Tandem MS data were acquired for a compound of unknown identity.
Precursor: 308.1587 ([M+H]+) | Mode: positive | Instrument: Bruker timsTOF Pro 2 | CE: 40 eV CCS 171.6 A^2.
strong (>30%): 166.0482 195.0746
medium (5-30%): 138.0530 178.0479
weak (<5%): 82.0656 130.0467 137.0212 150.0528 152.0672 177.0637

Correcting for [M+H]+, the parent compound comes out at 308.1587 - 1.0073 = 307.1514 Da.
Elemental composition C13H20F3N3O2 (+2.2 ppm, RDBE 4), picked from 20 formulas within 10 ppm.
My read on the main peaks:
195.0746 C7H10F3N2O+, loss of C6H11NO
178.0479 C7H7F3NO+, loss of C6H14N2O
166.0482 C6H7F3NO+, loss of C7H14N2O
150.0528 C6H7F3N+, loss of C7H14N2O2
138.0530 C5H7F3N+, loss of C8H14N2O2
Fragment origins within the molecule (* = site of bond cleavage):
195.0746 *CN1CC(C(N)=O)C(C(F)(F)F)C1
150.0528 *CN1CC(*)C(C(F)(F)F)C1
138.0530 *C1CN(*)CC1C(F)(F)F
So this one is (3S,4S)-1-{[(cyclobutylmethyl)carbamoyl]methyl}-4-(trifluoromethyl)pyrrolidine-3-carboxamide, C13H20F3N3O2, with SMILES NC(=O)C1CN(CC(=O)NCC2CCC2)CC1C(F)(F)F.
